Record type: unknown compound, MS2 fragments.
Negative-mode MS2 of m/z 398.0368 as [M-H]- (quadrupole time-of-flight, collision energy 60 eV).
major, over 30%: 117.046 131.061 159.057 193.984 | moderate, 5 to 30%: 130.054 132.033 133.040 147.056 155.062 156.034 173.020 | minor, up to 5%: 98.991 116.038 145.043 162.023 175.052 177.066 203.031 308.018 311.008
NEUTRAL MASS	399.0444
PRECURSOR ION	C19H13ClN3O3S-
FRAGMENTS	159.057 C9H7N2O-; 131.061 C8H7N2-; 117.046 C7H5N2-
FORMULA	C19H14ClN3O3S
GROUPS	amide, carbamate, benzene ring, thiazole, aryl chloride
SMILES	O=C(Nc1ccccc1N1CCOC1=O)c1csc(-c2cccc(Cl)c2)n1
